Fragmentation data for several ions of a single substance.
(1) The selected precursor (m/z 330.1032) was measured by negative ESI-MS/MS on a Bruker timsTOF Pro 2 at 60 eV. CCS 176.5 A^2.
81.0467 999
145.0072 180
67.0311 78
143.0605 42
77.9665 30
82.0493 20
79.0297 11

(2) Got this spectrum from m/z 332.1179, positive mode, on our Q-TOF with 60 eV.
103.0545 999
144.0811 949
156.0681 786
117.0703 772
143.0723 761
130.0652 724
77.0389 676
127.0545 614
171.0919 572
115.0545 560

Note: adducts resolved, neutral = 331.1105 from 330.1032 as [M-H]-, 331.1106 from 332.1179 as [M+H]+.
1. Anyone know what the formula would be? C15H17N5O2S
2. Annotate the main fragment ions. from the [M-H]- precursor, 145.0072 C4H5N2O2S-, 81.0467 C4H5N2-, 77.9665 NO2S-, 67.0311 C3H3N2-
3. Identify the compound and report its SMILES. CC(NS(=O)(=O)c1cnn(C)c1)c1cccc(-n2cccn2)c1
